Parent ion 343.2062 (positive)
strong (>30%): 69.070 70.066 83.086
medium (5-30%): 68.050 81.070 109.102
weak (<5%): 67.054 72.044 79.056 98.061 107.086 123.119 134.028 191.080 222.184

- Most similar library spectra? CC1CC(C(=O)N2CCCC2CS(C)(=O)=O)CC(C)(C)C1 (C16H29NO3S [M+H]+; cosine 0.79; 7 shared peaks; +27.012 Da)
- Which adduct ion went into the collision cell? [M+H]+
- MolecularFormula: C17H30N2O3S
- Assigned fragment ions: 109.102 C8H13+; 83.086 C6H11+; 70.066 C4H8N+; 69.070 C5H9+; 68.050 C4H6N+
- Neutral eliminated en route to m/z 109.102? C9H18N2O3S
- Which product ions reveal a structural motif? 70.066 = pyrrolinium (proline/pyrrolidine immonium)
- Total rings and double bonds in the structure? 4
- Connectivity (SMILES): CC1(C)CCCC(CC(=O)N2CCC(S(=O)(=O)NC3CC3)C2)C1
- Compound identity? N-cyclopropyl-1-[2-(3,3-dimethylcyclohexyl)acetyl]pyrrolidine-3-sulfonamide
- Instrument: Bruker timsTOF Pro 2
- Which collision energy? 60 eV
- CCS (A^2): 185.5
